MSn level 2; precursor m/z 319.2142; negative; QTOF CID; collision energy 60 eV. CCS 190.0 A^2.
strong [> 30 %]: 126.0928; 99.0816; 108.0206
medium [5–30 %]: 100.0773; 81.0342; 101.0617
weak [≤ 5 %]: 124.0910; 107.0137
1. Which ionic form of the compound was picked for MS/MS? [M-H]-
2. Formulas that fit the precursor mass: C17H28N4O2 (+0.8 ppm), C14H29FN4O3 (-2.8 ppm), C12H29ClN8 (+3.5 ppm), C13H24N10 (+9.2 ppm); 13 CHNOPSFCl formulas within 10 ppm
3. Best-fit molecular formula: C17H28N4O2
4. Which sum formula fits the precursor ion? C17H27N4O2-
5. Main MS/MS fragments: 126.0928 C7H12NO-, 108.0206 C4H2N3O-, 100.0773 C5H10NO-, 99.0816 C6H11O-, 81.0342 C5H5O-
6. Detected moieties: amide, piperidine, pyrazole
7. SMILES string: CC(C)n1cc(NC(=O)C2CCCN(C(=O)C(C)(C)C)C2)cn1
8. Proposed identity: 1-(2,2-dimethylpropanoyl)-N-[1-(propan-2-yl)-1H-pyrazol-4-yl]piperidine-3-carboxamide
